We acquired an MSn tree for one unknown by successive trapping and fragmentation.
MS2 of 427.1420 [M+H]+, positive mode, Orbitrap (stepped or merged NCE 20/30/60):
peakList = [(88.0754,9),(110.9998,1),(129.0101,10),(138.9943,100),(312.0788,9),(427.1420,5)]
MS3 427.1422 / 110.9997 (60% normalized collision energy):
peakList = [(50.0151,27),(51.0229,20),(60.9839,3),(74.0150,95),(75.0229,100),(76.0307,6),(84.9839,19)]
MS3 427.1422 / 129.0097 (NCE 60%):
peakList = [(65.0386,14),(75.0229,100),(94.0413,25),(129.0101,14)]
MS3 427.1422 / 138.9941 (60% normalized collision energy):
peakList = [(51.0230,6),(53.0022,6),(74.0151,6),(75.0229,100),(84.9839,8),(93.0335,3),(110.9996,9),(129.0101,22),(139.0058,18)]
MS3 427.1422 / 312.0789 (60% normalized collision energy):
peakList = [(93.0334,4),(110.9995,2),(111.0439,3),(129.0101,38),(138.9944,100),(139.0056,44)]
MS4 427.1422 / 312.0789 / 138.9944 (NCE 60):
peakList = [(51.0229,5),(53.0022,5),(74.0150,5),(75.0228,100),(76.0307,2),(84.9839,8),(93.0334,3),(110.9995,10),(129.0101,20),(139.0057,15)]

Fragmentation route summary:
C23H24ClN2O4+, minus C17H20N2O4 gives C6H4Cl+
C23H24ClN2O4+, minus C16H20N2O3 gives C7H4ClO+
C23H24ClN2O4+, minus C5H9NO2 gives C18H15ClNO2+, minus C11H11NO gives C7H4ClO+
- Formula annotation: C23H23ClN2O4
- Give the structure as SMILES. COc1ccc2c(c1)c(CC(=O)N1CCOCC1)c(C)n2C(=O)c1ccc(Cl)cc1
